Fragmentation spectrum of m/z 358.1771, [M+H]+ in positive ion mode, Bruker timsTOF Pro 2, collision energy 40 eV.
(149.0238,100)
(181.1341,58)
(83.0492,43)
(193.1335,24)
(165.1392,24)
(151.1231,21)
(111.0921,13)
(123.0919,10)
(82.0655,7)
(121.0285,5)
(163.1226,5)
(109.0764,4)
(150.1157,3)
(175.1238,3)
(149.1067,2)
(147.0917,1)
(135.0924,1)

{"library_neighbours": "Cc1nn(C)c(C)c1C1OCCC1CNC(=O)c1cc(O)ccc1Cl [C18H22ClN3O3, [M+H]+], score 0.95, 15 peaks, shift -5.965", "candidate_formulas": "C12H29ClN5O3P (+0.5 ppm), C16H24FN3O5 (-0.5 ppm), C19H23N3O4 (+2.7 ppm), C14H24ClN7O2 (+5.1 ppm); 53 CHNOPSFCl formulas within 10 ppm", "formula": "C19H23N3O4", "fragments": "193.1335 C11H17N2O+; 181.1341 C10H17N2O+; 165.1392 C10H17N2+; 151.1231 C9H15N2+; 149.0238 C8H5O3+; 123.0919 C7H11N2+; 111.0921 C6H11N2+; 83.0492 C5H7O+", "smiles": "Cc1nn(C)c(C)c1C1OCCC1CNC(=O)c1ccc2c(c1)OCO2", "name": "N-{[(2S,3R)-2-(1,3,5-trimethyl-1H-pyrazol-4-yl)oxolan-3-yl]methyl}-1,3-dioxaindane-5-carboxamide"}
